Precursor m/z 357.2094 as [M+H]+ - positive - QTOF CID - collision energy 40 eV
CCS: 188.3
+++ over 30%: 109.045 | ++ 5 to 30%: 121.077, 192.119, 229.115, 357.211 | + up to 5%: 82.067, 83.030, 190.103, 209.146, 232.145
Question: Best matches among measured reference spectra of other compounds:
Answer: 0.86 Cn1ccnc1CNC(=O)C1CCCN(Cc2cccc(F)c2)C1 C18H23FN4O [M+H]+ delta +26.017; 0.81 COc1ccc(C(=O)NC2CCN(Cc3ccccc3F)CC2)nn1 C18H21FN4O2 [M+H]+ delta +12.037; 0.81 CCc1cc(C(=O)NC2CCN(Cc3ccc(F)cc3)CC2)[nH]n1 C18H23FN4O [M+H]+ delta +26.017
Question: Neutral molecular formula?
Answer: C20H25FN4O
Question: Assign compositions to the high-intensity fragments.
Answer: 229.115 C14H14FN2+, 192.119 C12H15FN+, 109.045 C7H6F+
Question: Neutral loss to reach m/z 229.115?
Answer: C6H12N2O
Question: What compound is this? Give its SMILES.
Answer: O=C(NC1CCN(Cc2ccc(F)cc2)CC1)C1CCCc2[nH]ncc21
